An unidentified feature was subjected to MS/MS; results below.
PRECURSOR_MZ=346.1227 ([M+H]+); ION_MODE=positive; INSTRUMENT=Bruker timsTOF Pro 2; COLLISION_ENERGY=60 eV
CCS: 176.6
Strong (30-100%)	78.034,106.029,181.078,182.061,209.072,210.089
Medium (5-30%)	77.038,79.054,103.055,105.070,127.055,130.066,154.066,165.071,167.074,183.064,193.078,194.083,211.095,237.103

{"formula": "C17H19N3O3S", "smiles": "CN(C)S(=O)(=O)c1ccc2c(c1)N(C(=O)c1cccnc1)CCC2"}
